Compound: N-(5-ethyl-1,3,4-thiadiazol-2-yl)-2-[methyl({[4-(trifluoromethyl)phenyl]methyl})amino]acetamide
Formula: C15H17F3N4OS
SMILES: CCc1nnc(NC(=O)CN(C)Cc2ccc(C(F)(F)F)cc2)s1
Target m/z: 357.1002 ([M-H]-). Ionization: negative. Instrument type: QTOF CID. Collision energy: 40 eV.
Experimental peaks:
72.9866:22, 128.0290:302, 228.0643:73, 255.0636:28, 270.0864:999
Ion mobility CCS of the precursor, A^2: 186.6
